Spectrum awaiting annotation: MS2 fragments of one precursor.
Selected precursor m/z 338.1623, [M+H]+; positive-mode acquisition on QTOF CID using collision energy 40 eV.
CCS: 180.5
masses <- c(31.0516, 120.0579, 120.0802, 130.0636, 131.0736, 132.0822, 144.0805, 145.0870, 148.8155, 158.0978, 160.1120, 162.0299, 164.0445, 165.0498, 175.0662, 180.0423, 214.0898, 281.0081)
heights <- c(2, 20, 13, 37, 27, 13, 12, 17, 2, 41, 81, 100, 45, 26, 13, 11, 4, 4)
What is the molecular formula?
C18H19N5O2
SMILES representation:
O=C(NCC1Cc2ccccc2N(C)C1)c1cccn2c(=O)[nH]nc12
What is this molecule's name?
N-[(1-methyl-1,2,3,4-tetrahydroquinolin-3-yl)methyl]-3-oxo-2H,3H-[1,2,4]triazolo[4,3-a]pyridine-8-carboxamide
